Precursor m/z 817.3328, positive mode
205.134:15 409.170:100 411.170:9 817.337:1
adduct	[2M+H]+
formula	C22H24N4O2S
smiles	CCc1ccc2nc(NC(=O)NCC3CC(=O)N(Cc4ccccc4)C3)sc2c1
instrument	Bruker timsTOF Pro 2
collision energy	20 eV
ccs	284.6
